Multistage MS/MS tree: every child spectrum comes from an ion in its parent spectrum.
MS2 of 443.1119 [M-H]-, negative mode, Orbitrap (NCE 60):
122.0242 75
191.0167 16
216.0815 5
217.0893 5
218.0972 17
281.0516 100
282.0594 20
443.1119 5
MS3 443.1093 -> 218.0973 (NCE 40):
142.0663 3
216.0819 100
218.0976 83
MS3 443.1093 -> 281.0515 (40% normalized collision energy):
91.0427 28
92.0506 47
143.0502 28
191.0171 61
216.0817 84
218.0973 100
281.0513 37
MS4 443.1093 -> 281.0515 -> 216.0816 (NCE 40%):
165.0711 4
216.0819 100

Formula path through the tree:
C22H23N2O4S2- -(C6H12NO2S)-> C16H11NO2S-
1. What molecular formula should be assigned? C22H24N2O4S2
2. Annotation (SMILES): O=S(=O)(Nc1ccc(S(=O)(=O)NC2CCCCC2)cc1)c1ccc2ccccc2c1
3. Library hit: N-{4-[(cyclohexylamino)sulfonyl]phenyl}-2-naphthalenesulfonamide
